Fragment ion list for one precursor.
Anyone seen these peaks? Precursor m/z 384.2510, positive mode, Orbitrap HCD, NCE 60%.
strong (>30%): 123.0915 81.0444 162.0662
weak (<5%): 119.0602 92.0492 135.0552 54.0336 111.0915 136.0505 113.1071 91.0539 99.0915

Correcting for [M+H]+, the parent compound comes out at 384.2510 - 1.0073 = 383.2437 Da.
Even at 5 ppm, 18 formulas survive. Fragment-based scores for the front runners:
C20H29N7O +1.0 ppm, 100%
C17H30FN7O2 -2.0 ppm, 100%
C18H34N5O2P -3.4 ppm, 100%
Fragment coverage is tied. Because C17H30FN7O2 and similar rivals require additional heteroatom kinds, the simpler C20H29N7O is chosen (+1.0 ppm; RDBE 10).
The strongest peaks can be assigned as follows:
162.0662 C8H8N3O+, loss of C12H22N4
135.0552 C7H7N2O+, loss of C13H23N5
123.0915 C7H11N2+, loss of C13H19N5O
119.0602 C7H7N2+, loss of C13H23N5O
92.0492 C6H6N+, loss of C14H24N6O
81.0444 C4H5N2+, loss of C16H25N5O
Structural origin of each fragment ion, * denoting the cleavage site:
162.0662 *C(=O)Nc1ccc(C2CC2)nn1
123.0915 *Cc1cnn(CCC)c1
119.0602 *c1ccc(C2CC2)nn1
Record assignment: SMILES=O=C(Nc1ccc(C2CC2)nn1)N1CCCN(Cc2cnn(CCC)c2)CC1; formula=C20H29N7O
